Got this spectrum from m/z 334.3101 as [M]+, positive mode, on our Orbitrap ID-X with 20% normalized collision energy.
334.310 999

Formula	C22H40NO+
